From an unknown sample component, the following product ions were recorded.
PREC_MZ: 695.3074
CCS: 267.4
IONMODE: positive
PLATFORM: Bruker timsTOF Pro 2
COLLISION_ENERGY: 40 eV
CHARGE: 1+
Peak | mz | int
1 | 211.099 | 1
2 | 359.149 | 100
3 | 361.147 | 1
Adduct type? [2M+Na]+. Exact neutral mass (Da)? 336.1586. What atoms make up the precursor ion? C38H40N8NaO4+. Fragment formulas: 359.149 C19H20N4NaO2+. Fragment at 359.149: C19H20N4NaO2+. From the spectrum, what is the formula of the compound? C19H20N4O2. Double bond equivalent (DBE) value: 12. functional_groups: amide; benzene ring. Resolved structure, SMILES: CCc1n[nH]c(-c2ccccc2NC(=O)COc2ccc(C)cc2)n1.
